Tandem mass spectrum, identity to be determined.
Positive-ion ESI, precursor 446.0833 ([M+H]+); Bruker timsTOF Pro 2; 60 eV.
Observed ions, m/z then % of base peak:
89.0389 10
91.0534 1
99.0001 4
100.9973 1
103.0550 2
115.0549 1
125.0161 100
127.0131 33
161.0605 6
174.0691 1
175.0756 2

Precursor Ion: C22H21ClNO5S+
Fragments: 161.0605 C10H9O2+; 125.0161 C7H6Cl+; 89.0389 C7H5+
Formula: C22H20ClNO5S
Name: N-[(2-chlorophenyl)methyl]-N-(1,1-dioxo-1lambda6-thiolan-3-yl)-7-methyl-4-oxo-4H-chromene-2-carboxamide
Smiles: C(c1ccccc1Cl)N(C(=O)c1cc(=O)c2ccc(C)cc2o1)C1CCS(=O)(=O)C1
